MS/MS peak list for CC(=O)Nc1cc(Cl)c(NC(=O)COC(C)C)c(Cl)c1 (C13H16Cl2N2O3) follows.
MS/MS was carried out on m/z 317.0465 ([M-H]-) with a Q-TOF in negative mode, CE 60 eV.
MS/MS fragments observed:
up to 5%: m/z 114.0211; 151.0074 [C7H4ClN2-]
5 to 30%: m/z 179.0016 [C8H4ClN2O-]; 205.9885 [C9H3ClN2O2-]
over 30%: m/z 200.9630 [C7H3Cl2N2O-]; 206.9967 [C9H4ClN2O2-]
CCS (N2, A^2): 171.6
